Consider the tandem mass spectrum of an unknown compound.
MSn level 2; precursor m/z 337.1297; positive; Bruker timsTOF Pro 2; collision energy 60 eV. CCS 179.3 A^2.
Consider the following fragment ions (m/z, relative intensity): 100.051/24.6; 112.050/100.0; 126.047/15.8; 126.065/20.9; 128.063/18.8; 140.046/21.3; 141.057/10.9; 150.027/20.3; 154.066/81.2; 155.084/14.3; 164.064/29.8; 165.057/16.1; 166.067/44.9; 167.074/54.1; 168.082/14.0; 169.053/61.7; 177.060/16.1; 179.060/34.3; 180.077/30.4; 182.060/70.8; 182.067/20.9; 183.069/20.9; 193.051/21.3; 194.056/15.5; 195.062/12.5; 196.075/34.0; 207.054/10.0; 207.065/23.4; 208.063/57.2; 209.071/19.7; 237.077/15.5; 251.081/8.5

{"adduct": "[M+H]+", "formula": "C18H16N4O3", "smiles": "COc1ccc2ccccc2c1-c1cc(Cn2ncn(C)c2=O)on1", "name": "1-{[3-(2-methoxynaphthalen-1-yl)-1,2-oxazol-5-yl]methyl}-4-methyl-4,5-dihydro-1H-1,2,4-triazol-5-one"}
